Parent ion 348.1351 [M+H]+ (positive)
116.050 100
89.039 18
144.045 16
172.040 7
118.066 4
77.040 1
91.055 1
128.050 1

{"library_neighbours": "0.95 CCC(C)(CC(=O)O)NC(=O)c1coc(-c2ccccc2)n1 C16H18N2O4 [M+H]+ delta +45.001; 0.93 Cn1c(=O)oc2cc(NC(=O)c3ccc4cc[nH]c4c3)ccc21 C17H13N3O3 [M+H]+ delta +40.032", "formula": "C20H17N3O3", "smiles": "CNC(=O)C1Cc2ccccc2N1C(=O)c1coc(-c2ccccc2)n1", "instrument": "Bruker timsTOF Pro 2", "collision_energy": "60 eV", "ccs": "180.4"}
